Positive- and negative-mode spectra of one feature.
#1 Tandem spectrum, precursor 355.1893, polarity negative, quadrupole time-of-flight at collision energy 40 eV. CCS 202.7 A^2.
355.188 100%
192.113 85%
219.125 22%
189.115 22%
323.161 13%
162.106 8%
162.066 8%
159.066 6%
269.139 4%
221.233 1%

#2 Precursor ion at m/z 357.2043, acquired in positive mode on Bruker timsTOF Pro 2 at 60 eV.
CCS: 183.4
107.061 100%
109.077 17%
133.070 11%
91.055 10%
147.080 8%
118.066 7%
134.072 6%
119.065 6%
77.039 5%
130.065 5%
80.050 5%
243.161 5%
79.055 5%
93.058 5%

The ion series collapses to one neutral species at 356.1966 from 355.1893 as [M-H]-, 356.1970 from 357.2043 as [M+H]+.
{"formula": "C18H24N6O2", "fragments": "from the [M-H]- precursor, 323.161 C17H19N6O-, 219.125 C11H15N4O-, 192.113 C10H14N3O-, 189.115 C10H13N4-, 162.106 C9H12N3-", "smiles": "COCc1n[nH]c(C2CN(C(=O)c3cc(C)nc(C)n3)CC2C2CC2)n1"}
